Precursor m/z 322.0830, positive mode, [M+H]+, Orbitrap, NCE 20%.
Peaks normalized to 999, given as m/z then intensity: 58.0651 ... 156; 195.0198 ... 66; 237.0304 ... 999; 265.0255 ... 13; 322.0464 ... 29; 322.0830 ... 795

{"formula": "C12H14F3N3O2S", "smiles": "O=C(NC1CC1)C1CN(c2nc(C(F)(F)F)cs2)CCO1"}
